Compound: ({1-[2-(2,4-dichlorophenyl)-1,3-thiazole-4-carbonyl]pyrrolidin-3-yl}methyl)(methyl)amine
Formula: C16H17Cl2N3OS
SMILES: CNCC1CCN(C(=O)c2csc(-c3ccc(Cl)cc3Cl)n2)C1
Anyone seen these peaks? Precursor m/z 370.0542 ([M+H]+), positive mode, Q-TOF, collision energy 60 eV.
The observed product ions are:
**major (30-100%)** 183.972	227.944 [C9H4Cl2NS+]	255.939 [C10H4Cl2NOS+]
**moderate (5-30%)** 170.964	192.975 [C9H4ClNS+]	195.972	200.933	257.955 [C10H6Cl2NOS+]
**minor (0-5%)** 84.081 [C5H10N+]	84.975	144.962	188.934
CCS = 179.8
